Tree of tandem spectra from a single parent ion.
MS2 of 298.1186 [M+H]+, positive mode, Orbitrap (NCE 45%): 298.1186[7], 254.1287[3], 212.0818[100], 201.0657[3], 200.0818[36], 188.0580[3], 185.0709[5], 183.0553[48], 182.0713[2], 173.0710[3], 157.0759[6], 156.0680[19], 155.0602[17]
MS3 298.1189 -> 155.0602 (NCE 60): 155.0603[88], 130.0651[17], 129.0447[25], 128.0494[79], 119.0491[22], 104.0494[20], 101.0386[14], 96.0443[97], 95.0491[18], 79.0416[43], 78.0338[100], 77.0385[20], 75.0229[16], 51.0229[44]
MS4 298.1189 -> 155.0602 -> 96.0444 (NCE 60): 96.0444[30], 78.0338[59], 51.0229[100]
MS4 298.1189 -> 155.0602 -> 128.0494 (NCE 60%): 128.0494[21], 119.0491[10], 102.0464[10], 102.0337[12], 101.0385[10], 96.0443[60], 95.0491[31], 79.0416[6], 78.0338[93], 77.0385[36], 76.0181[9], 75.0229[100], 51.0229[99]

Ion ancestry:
C16H16N3O3+ -(C6H9NO3)-> C10H7N2+ -(CHN)-> C9H6N+
Which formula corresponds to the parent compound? C16H15N3O3. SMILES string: O=C(NCC1(C(=O)O)CC1)c1ccc(-c2ccccn2)nc1.
